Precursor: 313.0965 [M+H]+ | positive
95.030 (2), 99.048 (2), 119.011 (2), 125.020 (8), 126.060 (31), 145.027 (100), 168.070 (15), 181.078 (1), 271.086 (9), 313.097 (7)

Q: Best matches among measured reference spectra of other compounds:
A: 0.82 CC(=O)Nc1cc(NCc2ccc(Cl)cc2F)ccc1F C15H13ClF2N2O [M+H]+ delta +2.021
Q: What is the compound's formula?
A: C15H12F4N2O
Q: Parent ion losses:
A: C2H2O (ketene) to 271.086
Q: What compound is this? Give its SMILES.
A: CC(=O)Nc1cc(NCc2cc(F)c(F)cc2F)ccc1F
Q: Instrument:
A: Bruker timsTOF Pro 2
Q: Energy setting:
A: stepped 20/40/60 eV
Q: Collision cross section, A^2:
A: 166.1
